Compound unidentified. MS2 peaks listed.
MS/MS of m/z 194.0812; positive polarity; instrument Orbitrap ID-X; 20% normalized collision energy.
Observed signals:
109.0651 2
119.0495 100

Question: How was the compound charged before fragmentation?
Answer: [M+H]+
Question: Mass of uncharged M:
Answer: 193.0739
Question: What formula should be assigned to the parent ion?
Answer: C10H12NO3+
Question: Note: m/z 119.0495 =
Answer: C8H7O+
Question: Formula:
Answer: C10H11NO3
Question: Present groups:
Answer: carboxylic acid; amide; benzene ring
Question: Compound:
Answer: 3-Methylhippuric acid
Question: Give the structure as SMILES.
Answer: Cc1cccc(C(=O)NCC(=O)O)c1
